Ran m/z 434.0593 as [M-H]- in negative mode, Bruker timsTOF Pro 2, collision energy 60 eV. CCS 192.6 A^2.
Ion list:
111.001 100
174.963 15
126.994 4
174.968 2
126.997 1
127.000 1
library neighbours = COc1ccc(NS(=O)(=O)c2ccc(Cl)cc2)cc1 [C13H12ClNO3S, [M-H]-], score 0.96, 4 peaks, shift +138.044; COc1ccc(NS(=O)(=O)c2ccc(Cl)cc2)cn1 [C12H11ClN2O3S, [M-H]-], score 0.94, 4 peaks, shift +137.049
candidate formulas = C27H14ClNO3 (+0.8 ppm), C19H18ClN3O5S (+2.3 ppm), C10H14F5N9OS2 (-3.9 ppm), C13H23ClNO11P (-7.2 ppm), C19H21ClF3NOS2 (-9.1 ppm); 304 CHNOPSFCl formulas within 10 ppm
formula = C19H18ClN3O5S
rdbe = 12
smiles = Cc1c(N(C)S(=O)(=O)c2ccc(Cl)c(C(=O)O)c2)c(=O)n(-c2ccccc2)n1C
